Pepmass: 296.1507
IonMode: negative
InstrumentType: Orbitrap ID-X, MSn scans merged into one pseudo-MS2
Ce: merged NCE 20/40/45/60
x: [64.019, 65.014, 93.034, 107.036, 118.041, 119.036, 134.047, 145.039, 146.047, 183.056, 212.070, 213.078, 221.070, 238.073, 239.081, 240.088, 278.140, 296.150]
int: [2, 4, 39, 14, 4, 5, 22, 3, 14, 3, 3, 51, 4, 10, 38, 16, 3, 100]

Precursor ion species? [M-H]-. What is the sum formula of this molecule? C16H19N5O. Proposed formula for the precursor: C16H18N5O-. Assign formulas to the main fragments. 239.081 C12H9N5O-, 134.047 C5H4N5-, 93.034 C6H5O-. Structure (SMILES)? CC(C)(C)n1nc(Cc2ccccc2O)c2c(N)ncnc21. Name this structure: 2OH-BNPP1.
